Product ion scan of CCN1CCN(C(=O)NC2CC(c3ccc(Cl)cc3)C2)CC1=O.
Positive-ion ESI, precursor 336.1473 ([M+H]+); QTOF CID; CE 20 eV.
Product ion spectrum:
**> 30 %** 127.087 [C6H11N2O+], 129.103 [C6H13N2O+], 165.047 [C10H10Cl+]
**5–30 %** 101.108 [C5H13N2+], 129.070 [C10H9+], 130.078 [C10H10+], 172.109 [C7H14N3O2+], 336.148 [C17H23ClN3O2+]
**≤ 5 %** 155.082 [C7H11N2O2+]
